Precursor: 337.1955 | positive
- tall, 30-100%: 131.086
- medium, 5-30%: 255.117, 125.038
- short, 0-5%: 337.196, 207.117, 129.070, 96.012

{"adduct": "[M+H]+", "formula": "C18H28N2O2S", "fragments": "255.117 C12H19N2O2S+; 131.086 C10H11+; 125.038 C10H5+", "smiles": "CN(C1CCCCC1)S(=O)(=O)N(C)C1CCc2ccccc2C1", "instrument": "Bruker timsTOF Pro 2", "collision_energy": "20 eV", "ccs": "172.6"}
